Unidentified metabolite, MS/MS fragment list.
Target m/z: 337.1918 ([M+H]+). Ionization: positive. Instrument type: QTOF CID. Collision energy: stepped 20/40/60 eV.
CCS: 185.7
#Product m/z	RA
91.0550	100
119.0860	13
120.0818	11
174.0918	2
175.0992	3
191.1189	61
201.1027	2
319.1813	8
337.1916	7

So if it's [M+H]+, the molecule itself is 337.1918 - 1.0073 = 336.1845 Da.
Entry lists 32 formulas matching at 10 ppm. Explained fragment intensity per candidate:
C18H25FN2O3 -1.2 ppm, 100%
C21H24N2O2 +2.2 ppm, 100%
C16H25ClN6 +4.8 ppm, 96%
C14H21FN8O +6.8 ppm, 100%
Candidate C21H24N2O2 preferred (+2.2 ppm, RDBE 11); candidates such as C18H25FN2O3 achieve the same coverage only with more heteroatom kinds.
Fragment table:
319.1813 C21H23N2O+, loss of water (H2O)
191.1189 C11H15N2O+, loss of C10H10O
120.0818 C8H10N+, loss of C13H15NO2
119.0860 C9H11+, loss of C12H14N2O2
91.0550 C7H7+, loss of C14H18N2O2; benzyl/tropylium
Fragment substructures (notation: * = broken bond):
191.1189 *NC1CCN(Cc2ccccc2)C1=O
120.0818 *CN(*)Cc1ccccc1
119.0860 *C(CC)c1ccccc1
91.0550 *Cc1ccccc1
The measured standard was N-(1-benzyl-2-oxopyrrolidin-3-yl)-2-phenylbutanamide (C21H24N2O2), SMILES CCC(C(=O)NC1CCN(Cc2ccccc2)C1=O)c1ccccc1.
